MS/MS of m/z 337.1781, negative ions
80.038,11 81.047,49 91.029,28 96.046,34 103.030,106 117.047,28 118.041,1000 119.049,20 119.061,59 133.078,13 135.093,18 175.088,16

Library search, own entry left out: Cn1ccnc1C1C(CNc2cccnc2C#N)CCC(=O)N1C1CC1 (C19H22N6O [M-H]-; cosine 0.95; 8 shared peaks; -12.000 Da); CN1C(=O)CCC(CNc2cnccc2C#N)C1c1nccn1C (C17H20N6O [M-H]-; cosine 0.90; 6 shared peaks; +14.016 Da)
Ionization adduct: [M-H]-
State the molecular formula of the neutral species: C18H22N6O
Identify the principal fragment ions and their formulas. 119.061 C7H7N2-, 118.041 C6H4N3-, 103.030 C6H3N2-, 96.046 C5H6NO-, 81.047 C4H5N2-
What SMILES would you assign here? C1(c2nccn2C)C(CNc2cccnc2C#N)CCC(=O)N1CC
Instrument: Bruker timsTOF Pro 2
Energy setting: 60 eV
CCS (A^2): 179.9
